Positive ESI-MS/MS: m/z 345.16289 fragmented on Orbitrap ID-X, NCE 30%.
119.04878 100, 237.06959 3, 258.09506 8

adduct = [M+H]+
candidate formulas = C9H22F2N8O2S (+0.5 ppm), C19H24N2O2S (-0.7 ppm), C10H26FN6O2PS (-1.0 ppm), C14H27F2O5P (-2.3 ppm), C20H25O3P (+4.3 ppm); 30 CHNOPSFCl formulas within 5 ppm
formula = C19H24N2O2S
smiles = Cc1ccccc1C(=O)NC(C)C(c1cccs1)N1CCOCC1
